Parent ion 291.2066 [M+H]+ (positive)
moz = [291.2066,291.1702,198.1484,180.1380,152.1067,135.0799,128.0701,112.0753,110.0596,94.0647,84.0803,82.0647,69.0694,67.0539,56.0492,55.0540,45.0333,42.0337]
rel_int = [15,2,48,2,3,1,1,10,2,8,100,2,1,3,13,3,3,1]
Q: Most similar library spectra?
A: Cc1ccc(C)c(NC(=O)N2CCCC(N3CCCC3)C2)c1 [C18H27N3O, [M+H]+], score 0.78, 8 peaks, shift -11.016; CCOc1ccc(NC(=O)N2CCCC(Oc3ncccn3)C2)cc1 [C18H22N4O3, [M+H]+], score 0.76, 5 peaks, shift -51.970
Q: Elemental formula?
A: C17H26N2O2
Q: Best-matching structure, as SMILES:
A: c1ccc(NC2CCCN(C(=O)C(O)C(C)CC)C2)cc1
Q: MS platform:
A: Orbitrap ID-X
Q: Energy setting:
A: merged NCE 20/30/60
